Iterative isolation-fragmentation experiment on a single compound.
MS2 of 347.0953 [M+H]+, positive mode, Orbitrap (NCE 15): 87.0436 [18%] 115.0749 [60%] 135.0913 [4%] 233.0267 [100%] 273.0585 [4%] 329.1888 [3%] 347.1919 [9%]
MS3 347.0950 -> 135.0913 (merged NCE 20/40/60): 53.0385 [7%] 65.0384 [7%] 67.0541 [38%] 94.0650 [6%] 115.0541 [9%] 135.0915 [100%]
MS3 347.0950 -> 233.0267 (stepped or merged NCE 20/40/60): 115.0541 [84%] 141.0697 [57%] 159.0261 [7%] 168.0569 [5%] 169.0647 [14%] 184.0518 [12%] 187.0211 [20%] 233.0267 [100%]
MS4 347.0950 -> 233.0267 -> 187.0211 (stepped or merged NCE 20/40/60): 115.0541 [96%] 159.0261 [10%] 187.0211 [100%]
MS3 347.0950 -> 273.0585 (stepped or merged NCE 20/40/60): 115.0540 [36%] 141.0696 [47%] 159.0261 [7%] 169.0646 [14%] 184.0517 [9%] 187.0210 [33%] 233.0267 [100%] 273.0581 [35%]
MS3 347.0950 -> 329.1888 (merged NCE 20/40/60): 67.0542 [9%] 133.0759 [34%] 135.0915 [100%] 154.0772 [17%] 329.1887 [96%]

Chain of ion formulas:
C18H19O5S+ -(C6H10O2)-> C12H9O3S+ -(CH2O2)-> C11H7OS+
C18H19O5S+ -(C3H6O2)-> C15H13O3S+
{"formula": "C18H18O5S", "smiles": "CCOC(=O)C(C)(C)Oc1cccc2c1S(=O)(=O)c1ccccc1-2"}
